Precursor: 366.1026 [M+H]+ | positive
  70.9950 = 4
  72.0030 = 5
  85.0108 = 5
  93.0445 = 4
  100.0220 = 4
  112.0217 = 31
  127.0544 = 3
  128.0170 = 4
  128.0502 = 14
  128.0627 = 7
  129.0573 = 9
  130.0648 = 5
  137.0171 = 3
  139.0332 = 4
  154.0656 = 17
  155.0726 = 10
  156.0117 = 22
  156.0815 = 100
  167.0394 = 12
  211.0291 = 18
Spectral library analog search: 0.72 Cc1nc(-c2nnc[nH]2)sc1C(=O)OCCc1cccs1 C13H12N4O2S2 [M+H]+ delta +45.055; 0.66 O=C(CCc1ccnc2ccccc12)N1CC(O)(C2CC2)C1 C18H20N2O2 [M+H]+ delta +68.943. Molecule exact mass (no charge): 365.0946. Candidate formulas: C10H17ClFN9OS (+1.1 ppm), C18H15N5O2S (+1.9 ppm), C20H13F2N3O2 (-6.2 ppm), C18H20FNO2S2 (+9.2 ppm), C10H16FN7O5S (+9.7 ppm); 115 CHNOPSFCl formulas within 10 ppm. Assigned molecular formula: C18H15N5O2S. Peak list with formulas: 167.0394 C6H7N4S+, 156.0815 C11H10N+, 154.0656 C11H8N+, 130.0648 C9H8N+, 129.0573 C9H7N+, 128.0502 C9H6N+, 128.0170 C5H6NOS+, 100.0220 C4H6NS+. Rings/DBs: 14. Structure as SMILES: c1(C)nc(-c2nnc[nH]2)sc1C(=O)OC(C)c1cnc2ccccc2c1. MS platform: Bruker timsTOF Pro 2. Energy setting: 60 eV. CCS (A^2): 194.8.
